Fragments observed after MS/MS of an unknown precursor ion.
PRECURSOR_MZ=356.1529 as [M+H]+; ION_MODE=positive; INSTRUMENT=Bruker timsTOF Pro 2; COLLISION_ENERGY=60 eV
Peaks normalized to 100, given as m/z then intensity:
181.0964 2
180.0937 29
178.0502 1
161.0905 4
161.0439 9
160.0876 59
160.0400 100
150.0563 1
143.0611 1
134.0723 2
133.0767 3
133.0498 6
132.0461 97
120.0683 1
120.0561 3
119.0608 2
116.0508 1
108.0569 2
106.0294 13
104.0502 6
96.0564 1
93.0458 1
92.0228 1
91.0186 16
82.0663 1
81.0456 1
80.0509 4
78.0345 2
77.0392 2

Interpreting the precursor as [M+H]+ gives M = 356.1529 - 1.0073, i.e. 355.1456 Da.
Mass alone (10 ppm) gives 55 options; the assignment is C18H18FN5O2, error +3.3 ppm, RDBE 12.
Assign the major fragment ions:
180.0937 C9H11FN3+, loss of C9H8N2O2
160.0400 C9H6NO2+, loss of C9H13FN4
120.0561 C6H6N3+, loss of C12H13FN2O2
Fragment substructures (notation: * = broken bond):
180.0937 *CC1CC(F)CN1c1cccnn1
160.0400 *C(=O)c1cccc2oc(C)nc12
Correct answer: Cc1nc2c(C(=O)NCC3CC(F)CN3c3cccnn3)cccc2o1 with formula C18H18FN5O2
